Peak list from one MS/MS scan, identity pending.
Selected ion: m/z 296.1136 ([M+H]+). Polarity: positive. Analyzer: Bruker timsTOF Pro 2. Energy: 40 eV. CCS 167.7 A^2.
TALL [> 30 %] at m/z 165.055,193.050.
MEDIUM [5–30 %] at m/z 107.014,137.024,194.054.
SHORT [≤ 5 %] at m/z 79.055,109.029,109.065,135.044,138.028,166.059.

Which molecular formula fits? C14H17NO6
Proposed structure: COc1cc(C(=O)NCC(C)C(=O)O)cc2c1OCCO2
